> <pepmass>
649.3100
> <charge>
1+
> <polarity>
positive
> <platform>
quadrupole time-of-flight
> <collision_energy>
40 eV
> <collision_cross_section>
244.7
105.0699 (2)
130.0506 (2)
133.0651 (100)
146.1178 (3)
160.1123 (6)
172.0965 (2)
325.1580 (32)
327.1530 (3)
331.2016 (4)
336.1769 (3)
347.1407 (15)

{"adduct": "[2M+H]+", "formula": "C16H24N2O3S", "name": "N-{[1-(2,4-dimethylbenzoyl)piperidin-2-yl]methyl}methanesulfonamide", "smiles": "Cc1ccc(C(=O)N2CCCCC2CNS(C)(=O)=O)c(C)c1"}
